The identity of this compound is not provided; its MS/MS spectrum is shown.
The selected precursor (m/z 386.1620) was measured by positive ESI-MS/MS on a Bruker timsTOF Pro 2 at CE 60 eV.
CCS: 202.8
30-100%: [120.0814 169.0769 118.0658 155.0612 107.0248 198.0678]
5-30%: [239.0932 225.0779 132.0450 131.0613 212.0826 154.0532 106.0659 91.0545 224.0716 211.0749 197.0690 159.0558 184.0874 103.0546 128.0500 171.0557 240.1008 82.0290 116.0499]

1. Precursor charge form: [M+H]+
2. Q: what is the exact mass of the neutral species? 385.1539
3. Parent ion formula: C22H20N5O2+
4. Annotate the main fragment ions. 155.0612 C10H7N2+, 120.0814 C8H10N+, 118.0658 C8H8N+
5. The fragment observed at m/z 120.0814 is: C8H10N+
6. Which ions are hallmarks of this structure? 91.0545 = benzyl/tropylium
7. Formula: C22H19N5O2
8. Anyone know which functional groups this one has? amide; aniline nitrogen; benzene ring; pyrimidine
9. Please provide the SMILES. Cc1noc2ncnc(Nc3ccc(CC(=O)N4CCc5ccccc54)cc3)c12
